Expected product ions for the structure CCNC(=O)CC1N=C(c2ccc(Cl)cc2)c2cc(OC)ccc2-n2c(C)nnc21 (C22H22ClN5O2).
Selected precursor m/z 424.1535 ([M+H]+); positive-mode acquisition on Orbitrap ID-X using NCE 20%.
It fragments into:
+++ (30-100%) | 424.1539 [C22H23ClN5O2+]
++ (5-30%) | 379.0961 [C20H16ClN4O2+]
+ (0-5%) | 337.0856 [C18H14ClN4O+]
